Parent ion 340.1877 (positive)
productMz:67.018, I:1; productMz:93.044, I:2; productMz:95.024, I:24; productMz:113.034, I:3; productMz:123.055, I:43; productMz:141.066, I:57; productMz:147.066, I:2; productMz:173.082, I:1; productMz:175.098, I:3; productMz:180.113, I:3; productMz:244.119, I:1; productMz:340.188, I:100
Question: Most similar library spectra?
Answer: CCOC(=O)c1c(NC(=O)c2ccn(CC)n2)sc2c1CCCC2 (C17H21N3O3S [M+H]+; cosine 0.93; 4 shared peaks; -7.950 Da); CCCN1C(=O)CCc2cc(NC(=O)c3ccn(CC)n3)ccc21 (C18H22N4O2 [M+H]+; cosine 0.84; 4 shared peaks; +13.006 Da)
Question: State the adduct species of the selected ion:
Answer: [M+H]+
Question: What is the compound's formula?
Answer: C17H21N7O
Question: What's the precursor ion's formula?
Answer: C17H22N7O+
Question: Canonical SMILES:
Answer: CCn1ccc(C(=O)N2CCCN(c3nnc4ccccn34)CC2)n1
Question: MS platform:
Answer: Orbitrap ID-X, MSn scans merged into one pseudo-MS2
Question: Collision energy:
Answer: stepped or merged NCE 20/40/45/60
